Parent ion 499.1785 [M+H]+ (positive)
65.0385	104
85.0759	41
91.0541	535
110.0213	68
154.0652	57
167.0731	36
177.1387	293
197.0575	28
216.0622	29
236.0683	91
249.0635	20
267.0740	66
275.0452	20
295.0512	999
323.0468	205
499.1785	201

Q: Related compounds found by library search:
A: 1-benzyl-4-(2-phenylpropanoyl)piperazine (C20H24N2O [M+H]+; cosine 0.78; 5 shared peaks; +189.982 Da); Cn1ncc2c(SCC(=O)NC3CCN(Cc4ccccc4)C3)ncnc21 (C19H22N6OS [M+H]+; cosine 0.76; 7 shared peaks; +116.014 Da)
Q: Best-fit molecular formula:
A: C26H25F3N4OS
Q: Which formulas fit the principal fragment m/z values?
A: 323.0468 C15H10F3N2OS+, 295.0512 C14H10F3N2S+, 177.1387 C11H17N2+, 91.0541 C7H7+, 65.0385 C5H5+
Q: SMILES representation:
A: O=C(CSc1nc2c(c(C(F)(F)F)n1)CCc1ccccc1-2)N1CCN(Cc2ccccc2)CC1
Q: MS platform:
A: Orbitrap ID-X, MSn scans merged into one pseudo-MS2
Q: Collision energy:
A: merged NCE 20/40/45/60
